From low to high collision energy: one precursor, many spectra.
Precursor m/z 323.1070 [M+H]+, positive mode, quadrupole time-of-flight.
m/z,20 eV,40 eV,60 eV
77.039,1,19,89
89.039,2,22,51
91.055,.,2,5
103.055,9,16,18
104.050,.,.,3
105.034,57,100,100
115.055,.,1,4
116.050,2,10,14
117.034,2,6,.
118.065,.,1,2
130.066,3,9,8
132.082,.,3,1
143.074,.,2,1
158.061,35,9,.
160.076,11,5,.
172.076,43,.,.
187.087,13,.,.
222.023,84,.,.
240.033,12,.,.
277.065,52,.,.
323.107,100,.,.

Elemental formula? C15H18N2O4S
Chemical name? 4-[(3-ethoxyazetidin-1-yl)sulfonyl]-2-methyl-5-phenyl-1,3-oxazole
Compound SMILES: c1ccc(-c2oc(C)nc2S(=O)(=O)N2CC(OCC)C2)cc1
